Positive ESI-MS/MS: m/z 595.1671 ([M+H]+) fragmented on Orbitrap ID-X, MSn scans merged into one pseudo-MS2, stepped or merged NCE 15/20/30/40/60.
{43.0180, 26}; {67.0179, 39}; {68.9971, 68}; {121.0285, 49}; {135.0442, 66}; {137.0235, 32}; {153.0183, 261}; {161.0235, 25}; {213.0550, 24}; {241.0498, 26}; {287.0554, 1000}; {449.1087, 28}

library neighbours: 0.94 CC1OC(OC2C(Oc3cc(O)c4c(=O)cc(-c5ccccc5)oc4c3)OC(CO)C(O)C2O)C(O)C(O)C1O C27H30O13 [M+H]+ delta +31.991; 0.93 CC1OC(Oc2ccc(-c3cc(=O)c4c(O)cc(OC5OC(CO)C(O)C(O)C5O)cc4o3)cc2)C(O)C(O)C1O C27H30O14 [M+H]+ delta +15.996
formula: C27H30O15
fragments: 287.0554 C15H11O6+, 153.0183 C7H5O4+, 135.0442 C8H7O2+, 121.0285 C7H5O2+, 68.9971 C3HO2+
